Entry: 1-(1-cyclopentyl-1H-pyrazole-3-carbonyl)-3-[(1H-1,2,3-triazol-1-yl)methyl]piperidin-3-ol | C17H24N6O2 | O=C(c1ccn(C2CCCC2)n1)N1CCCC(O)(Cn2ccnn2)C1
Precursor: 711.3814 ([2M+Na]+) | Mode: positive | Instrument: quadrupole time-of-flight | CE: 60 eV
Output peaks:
dominant: 367.1860
intermediate: 282.1576
minor: 136.0739,186.0784
Collision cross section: 260.4
